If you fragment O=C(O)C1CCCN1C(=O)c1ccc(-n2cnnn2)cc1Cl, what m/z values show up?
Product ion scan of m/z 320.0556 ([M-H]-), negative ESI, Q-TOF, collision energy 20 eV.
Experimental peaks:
{248.0594, 1000}  {212.0829, 277}  {179.0133, 185}[C7H4ClN4-]  {320.0543, 182}[C13H11ClN5O3-]  {184.0513, 159}  {256.0729, 129}  {246.0434, 72}  {211.0747, 57}
Ion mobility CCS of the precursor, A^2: 173.1
